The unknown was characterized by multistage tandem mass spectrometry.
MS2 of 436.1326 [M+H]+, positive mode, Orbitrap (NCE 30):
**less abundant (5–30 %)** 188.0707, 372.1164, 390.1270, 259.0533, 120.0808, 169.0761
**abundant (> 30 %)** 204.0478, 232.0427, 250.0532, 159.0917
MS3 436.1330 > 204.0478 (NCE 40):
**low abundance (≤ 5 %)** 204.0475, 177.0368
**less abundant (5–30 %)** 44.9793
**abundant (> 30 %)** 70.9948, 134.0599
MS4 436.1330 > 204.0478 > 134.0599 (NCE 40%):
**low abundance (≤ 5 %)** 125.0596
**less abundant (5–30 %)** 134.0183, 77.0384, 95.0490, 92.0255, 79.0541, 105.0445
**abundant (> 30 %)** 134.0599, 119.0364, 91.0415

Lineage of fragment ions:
C23H22N3O4S+ -(C12H12N2O3)-> C11H10NOS+
1. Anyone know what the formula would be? C23H21N3O4S
2. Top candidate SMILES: c1(CC(NC(=O)Cc2csc(-c3ccc(OC)cc3)n2)C(=O)O)c[nH]c2ccccc12
